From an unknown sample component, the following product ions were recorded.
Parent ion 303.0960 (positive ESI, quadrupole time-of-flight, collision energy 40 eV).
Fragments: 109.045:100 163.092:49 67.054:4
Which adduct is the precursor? [M+H-CH3OH]+
Provide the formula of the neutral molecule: C17H19FN2O2S
SMILES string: c1sc(NC(=O)C2(c3ccc(F)cc3)CCCC2)nc1COC
